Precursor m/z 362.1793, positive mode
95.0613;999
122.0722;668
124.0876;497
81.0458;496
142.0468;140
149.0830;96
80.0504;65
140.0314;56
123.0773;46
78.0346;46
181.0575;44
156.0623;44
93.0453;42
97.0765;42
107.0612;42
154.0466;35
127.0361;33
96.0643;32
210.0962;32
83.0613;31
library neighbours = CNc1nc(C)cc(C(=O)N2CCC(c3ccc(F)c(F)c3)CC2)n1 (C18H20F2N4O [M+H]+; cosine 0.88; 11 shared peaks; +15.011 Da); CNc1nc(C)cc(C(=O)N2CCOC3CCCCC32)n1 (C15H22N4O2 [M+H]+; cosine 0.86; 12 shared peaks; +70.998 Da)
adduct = [M+H]+
neutral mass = 361.1714
formula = C18H21F2N5O
fragments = 210.0962 C11H12F2N2+, 181.0575 C9H7F2N2+, 156.0623 C8H8F2N+, 154.0466 C8H6F2N+, 142.0468 C7H6F2N+, 140.0314 C7H4F2N+, 127.0361 C7H5F2+, 97.0765 C5H9N2+
smiles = CNc1nc(C)cc(C(=O)N2CCCN(c3ccc(F)c(F)c3)CC2)n1
instrument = Bruker timsTOF Pro 2
collision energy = 60 eV
ccs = 177.6
